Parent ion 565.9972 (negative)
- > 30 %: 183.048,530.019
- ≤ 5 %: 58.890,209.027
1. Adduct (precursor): [M+Cl]-
2. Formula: C23H18Cl2F3NO4S
3. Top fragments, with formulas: 530.019 C23H17Cl2F3NO4S-, 209.027 C10H9O3S-, 183.048 C9H11O2S-
4. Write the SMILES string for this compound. CCS(=O)(=O)c1ccc(CC(=O)Nc2cc(Cl)c(-c3ccccc3OC(F)(F)F)c(Cl)c2)cc1
5. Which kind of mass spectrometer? Orbitrap ID-X
6. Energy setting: NCE 20
